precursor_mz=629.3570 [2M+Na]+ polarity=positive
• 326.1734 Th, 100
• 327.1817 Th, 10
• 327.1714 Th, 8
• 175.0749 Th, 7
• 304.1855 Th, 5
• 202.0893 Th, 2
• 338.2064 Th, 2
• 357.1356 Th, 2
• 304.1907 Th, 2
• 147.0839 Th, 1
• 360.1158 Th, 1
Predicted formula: C18H25NO3. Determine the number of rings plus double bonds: 7. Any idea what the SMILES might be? COc1ccccc1C1CC1C(=O)N1CC(C)OC(C)(C)C1. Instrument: Bruker timsTOF Pro 2. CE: 60 eV. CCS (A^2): 252.6.
